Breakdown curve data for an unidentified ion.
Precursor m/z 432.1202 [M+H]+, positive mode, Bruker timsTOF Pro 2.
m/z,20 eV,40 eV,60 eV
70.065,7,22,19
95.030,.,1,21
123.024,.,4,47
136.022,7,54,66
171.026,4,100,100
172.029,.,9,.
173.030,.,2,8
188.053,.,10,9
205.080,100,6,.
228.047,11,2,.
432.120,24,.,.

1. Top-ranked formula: C21H19F2N3O3S
2. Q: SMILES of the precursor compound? O=C(NCC(=O)N1CCCC1c1nc2ccccc2s1)c1ccccc1OC(F)F
